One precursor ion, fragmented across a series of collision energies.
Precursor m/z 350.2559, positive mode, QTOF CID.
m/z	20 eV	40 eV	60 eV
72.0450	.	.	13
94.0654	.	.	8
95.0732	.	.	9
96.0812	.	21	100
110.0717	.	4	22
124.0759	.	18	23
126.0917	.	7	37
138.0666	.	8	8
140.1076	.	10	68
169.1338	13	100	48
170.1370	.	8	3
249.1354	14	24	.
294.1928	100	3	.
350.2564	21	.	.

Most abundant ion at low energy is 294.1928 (C14H24N5O2+); at high energy it is 96.0812 (C6H10N+).
1. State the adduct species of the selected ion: [M+H]+
2. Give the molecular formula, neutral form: C18H31N5O2
3. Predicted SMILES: Cc1cc(NC(=O)CN2CCC(C(=O)N(C)C)CC2)n(C(C)(C)C)n1
4. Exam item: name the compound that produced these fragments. 1-{[(1-tert-butyl-3-methyl-1H-pyrazol-5-yl)carbamoyl]methyl}-N,N-dimethylpiperidine-4-carboxamide
